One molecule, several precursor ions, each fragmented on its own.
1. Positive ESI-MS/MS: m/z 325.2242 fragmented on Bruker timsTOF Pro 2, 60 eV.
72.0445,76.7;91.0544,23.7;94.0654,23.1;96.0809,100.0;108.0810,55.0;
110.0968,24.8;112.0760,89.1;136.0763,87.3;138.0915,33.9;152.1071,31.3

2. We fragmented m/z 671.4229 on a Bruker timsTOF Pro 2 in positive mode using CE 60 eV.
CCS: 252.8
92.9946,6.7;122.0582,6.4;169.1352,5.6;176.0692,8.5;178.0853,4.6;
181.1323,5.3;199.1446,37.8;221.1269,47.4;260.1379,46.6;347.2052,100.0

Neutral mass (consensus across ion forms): 324.2169 from 325.2242 as [M+H]+, 324.2168 from 671.4229 as [2M+Na]+
FORMULA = C16H28N4O3
FRAGMENTS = from the [M+H]+ precursor, 136.0763 C8H10NO+, 112.0760 C6H10NO+, 108.0810 C7H10N+, 96.0809 C6H10N+, 72.0445 C3H6NO+
NAME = 2-(3-hydroxy-1-{[3-(2-methylpropyl)-1,2,4-oxadiazol-5-yl]methyl}piperidin-3-yl)-N,N-dimethylacetamide
SMILES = CC(C)Cc1noc(CN2CCCC(O)(CC(=O)N(C)C)C2)n1
